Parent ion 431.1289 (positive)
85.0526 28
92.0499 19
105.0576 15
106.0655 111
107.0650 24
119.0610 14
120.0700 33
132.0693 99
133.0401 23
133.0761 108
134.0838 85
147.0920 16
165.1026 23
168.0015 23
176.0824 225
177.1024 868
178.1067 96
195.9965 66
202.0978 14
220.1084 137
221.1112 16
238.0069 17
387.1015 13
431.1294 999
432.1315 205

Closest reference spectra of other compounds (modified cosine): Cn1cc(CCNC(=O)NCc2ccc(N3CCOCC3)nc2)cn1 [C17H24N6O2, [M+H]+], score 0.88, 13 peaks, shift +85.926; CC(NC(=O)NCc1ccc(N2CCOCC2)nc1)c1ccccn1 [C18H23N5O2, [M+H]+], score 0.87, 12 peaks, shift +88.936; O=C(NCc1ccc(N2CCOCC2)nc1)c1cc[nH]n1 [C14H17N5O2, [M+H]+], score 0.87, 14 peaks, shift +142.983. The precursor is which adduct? [M+H]+. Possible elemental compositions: C12H22F4N2O10 (+1.3 ppm), C21H20ClFN4O3 (+1.9 ppm), C16H21Cl2FN8O (+3.9 ppm), C15H25ClF2N4O4S (-8.6 ppm), C13H19ClF4N8O2 (-9.2 ppm); 254 CHNOPSFCl formulas within 10 ppm. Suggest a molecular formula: C21H20ClFN4O3. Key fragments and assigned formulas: 220.1084 C11H14N3O2+; 195.9965 C9H4ClFNO+; 177.1024 C10H13N2O+; 134.0838 C8H10N2+; 133.0761 C8H9N2+. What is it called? 3-(2-chloro-6-fluorophenyl)-5-methyl-N-{[6-(morpholin-4-yl)pyridin-3-yl]methyl}-1,2-oxazole-4-carboxamide. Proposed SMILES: Cc1onc(-c2c(F)cccc2Cl)c1C(=O)NCc1ccc(N2CCOCC2)nc1. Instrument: Bruker timsTOF Pro 2. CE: 20/40/60 eV combined. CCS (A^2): 203.8.
